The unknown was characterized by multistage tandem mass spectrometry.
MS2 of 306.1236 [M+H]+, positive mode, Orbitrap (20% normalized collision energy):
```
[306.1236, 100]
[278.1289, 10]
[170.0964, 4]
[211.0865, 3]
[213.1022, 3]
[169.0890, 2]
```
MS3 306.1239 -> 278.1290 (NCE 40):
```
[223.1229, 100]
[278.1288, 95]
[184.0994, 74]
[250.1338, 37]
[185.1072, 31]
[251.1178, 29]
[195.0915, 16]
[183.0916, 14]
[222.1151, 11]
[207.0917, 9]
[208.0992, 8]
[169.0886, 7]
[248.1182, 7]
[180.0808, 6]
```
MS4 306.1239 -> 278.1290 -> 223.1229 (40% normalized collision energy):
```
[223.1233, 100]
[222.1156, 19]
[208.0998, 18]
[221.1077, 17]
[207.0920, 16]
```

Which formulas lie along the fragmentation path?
C18H16N3O2+ -(CO)-> C17H16N3O+ -(C2HNO)-> C15H15N2+
Formula: C18H15N3O2
Smiles: O=C(NN=Cc1ccoc1)c1cc(C2CC2)nc2ccccc12
